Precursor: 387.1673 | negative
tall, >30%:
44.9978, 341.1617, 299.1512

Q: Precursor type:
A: [M+HCOO]-
Q: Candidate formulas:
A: C18H22N4O3 (-0.3 ppm), C10H26N6O5S (+1.6 ppm), C11H22N10OS (-2.3 ppm); 25 CHNOPSFCl formulas within 5 ppm
Q: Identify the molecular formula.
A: C18H22N4O3
Q: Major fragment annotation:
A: 341.1617 C18H21N4O3-; 299.1512 C16H19N4O2-
Q: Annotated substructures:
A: amide; methoxy; benzene ring; pyrazole
Q: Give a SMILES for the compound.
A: COCCn1cc(CNC(=O)C2Cc3ccccc3N2C(C)=O)cn1
Q: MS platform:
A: Orbitrap ID-X
Q: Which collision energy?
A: 15% (normalized)
